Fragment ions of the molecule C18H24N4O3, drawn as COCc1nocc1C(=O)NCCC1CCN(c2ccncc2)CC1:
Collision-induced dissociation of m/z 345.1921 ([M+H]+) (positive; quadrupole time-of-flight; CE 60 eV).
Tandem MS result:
79.0423 <23%> = C5H5N+
80.0499 <14%> = C5H6N+
93.0579 <12%> = C6H7N+
94.0533 <12%> = C5H6N2+
95.0612 <19%> = C5H7N2+
107.0615 <100%> = C6H7N2+
119.0611 <10%> = C7H7N2+
120.0710 <20%>
121.0764 <29%> = C7H9N2+
133.0767 <32%> = C8H9N2+
147.0922 <28%> = C9H11N2+
161.1077 <31%> = C10H13N2+
175.1234 <45%> = C11H15N2+
189.1390 <79%> = C12H17N2+
206.1658 <78%> = C12H20N3+
232.1449 <35%> = C13H18N3O+
Ion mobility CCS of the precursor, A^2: 185.1
